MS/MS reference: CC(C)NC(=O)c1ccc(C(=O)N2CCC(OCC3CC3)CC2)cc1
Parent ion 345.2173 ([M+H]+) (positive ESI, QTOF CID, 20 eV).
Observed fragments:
291.171; 100 "C16H23N2O3+" | 190.087; 48 "C11H12NO2+" | 345.219; 48 "C20H29N2O3+" | 273.161; 28 "C16H21N2O2+"
